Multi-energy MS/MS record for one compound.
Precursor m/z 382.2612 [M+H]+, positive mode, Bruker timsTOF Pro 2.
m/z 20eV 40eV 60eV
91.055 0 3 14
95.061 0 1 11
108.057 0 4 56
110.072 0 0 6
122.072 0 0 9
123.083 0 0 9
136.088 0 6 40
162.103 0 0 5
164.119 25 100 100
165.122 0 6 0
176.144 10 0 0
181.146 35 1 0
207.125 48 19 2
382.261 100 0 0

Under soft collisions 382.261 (C22H32N5O+) leads; under hard collisions 164.119 (C9H14N3+) leads.
1. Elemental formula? C22H31N5O
2. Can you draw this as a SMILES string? Cn1cc(N2CCCC(NC(=O)NCC3(Cc4ccccc4)CCC3)C2)cn1
3. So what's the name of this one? 3-[(1-benzylcyclobutyl)methyl]-1-[1-(1-methyl-1H-pyrazol-4-yl)piperidin-3-yl]urea
